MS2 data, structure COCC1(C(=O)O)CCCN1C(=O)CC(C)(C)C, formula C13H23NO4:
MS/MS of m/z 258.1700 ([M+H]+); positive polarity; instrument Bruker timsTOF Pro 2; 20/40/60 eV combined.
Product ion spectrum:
- 82.066	174
- 99.081	39
- 100.076	45
- 110.060	60
- 114.092	392
- 128.071	232
- 160.097	999
- 170.081	51
- 226.144	126
- 258.170	30
